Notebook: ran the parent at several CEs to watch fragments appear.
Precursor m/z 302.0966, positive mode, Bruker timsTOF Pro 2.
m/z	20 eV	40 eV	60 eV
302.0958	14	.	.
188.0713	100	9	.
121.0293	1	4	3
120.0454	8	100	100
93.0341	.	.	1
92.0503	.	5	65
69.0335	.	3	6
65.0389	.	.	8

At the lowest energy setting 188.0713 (C11H10NO2+) is the base peak; at the highest, 120.0454 (C7H6NO+) is.
Adduct	[M+H]+
Fragments	188.0713 C11H10NO2+, 120.0454 C7H6NO+, 92.0503 C6H6N+
Formula	C15H15N3O2S
Smiles	Cc1cnc(NC(=O)c2ccc(NC(=O)C3CC3)cc2)s1
